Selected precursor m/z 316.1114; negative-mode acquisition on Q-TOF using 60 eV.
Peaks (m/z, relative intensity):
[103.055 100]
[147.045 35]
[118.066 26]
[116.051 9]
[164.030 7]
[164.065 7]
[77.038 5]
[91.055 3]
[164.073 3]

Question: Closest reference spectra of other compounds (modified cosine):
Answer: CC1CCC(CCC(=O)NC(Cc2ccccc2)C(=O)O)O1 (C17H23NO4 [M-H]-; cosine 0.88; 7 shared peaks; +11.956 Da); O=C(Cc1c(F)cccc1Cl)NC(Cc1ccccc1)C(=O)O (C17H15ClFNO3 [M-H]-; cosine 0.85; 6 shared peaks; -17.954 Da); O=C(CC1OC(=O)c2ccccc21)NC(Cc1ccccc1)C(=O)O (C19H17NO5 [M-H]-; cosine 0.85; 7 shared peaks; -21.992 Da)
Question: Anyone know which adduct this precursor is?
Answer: [M-H]-
Question: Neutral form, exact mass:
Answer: 317.1183
Question: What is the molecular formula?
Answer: C18H20ClNO2
Question: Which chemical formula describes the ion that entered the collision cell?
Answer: C18H19ClNO2-
Question: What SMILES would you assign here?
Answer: Cc1cc(Cl)cc(C)c1CNC(Cc1ccccc1)C(=O)O
